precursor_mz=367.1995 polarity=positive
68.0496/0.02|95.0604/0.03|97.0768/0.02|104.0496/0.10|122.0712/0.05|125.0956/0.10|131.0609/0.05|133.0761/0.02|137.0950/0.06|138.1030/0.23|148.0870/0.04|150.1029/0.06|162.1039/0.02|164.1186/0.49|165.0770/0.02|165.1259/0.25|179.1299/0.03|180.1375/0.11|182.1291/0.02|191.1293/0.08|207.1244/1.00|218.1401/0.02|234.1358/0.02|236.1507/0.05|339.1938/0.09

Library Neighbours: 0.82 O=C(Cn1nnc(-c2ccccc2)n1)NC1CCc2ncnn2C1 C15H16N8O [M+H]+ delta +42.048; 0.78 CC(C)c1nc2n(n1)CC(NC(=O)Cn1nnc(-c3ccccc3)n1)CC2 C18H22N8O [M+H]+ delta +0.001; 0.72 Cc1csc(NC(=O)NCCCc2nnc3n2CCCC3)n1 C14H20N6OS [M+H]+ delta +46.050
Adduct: [M+H]+
Candidate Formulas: C18H22N8O (+1.5 ppm), C13H28FN6O3P (-6.1 ppm), C14H28ClFN6O2 (-6.6 ppm); 50 CHNOPSFCl formulas within 10 ppm
Formula: C18H22N8O
Fragments: 207.1244 C10H15N4O+; 164.1186 C9H14N3+; 138.1030 C7H12N3+
Smiles: C(C)(C)c1nnc2n1CC(NC(=O)Cn1nnc(-c3ccccc3)n1)CC2
Instrument: Bruker timsTOF Pro 2
Collision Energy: 40 eV
Ccs: 180.2
